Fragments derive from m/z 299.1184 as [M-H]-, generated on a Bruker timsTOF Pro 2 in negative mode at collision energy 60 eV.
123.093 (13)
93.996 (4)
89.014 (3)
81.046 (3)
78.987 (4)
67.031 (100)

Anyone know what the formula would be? C12H20N4O3S. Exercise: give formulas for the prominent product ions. 123.093 C7H11N2-, 93.996 CH4NO2S-, 89.014 C5HN2-, 81.046 C4H5N2-, 78.987 CH3O2S-, 67.031 C3H3N2-. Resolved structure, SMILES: CS(=O)(=O)NCCC(=O)N1CCCC(n2cccn2)C1.
